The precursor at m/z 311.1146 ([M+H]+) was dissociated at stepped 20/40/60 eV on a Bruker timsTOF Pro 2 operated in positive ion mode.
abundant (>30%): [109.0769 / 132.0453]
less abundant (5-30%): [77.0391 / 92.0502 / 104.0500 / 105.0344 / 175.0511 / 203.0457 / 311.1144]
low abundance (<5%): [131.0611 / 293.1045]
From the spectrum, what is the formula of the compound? C16H14N4O3. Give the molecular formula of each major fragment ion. 203.0457 C10H7N2O3+, 175.0511 C9H7N2O2+, 132.0453 C8H6NO+, 109.0769 C6H9N2+, 92.0502 C6H6N+. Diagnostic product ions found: 77.0391 = phenyl. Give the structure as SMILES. O=C(Cn1c(=O)[nH]c(=O)c2ccccc21)NCc1ccccn1.
